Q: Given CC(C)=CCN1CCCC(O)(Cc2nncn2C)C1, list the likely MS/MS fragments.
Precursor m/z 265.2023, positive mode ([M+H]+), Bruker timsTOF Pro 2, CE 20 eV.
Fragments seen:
INTENSE [> 30 %]: [197.140 [C9H17N4O+] 265.203 [C14H25N4O+]]
MODERATE [5–30 %]: [179.130 [C9H15N4+] 98.072 [C4H8N3+] 100.076 [C5H10NO+] 168.139 [C10H18NO+]]
FAINT [≤ 5 %]: [96.081 [C6H10N+] 209.140 [C10H17N4O+] 247.192 [C14H23N4+]]
CCS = 162.6
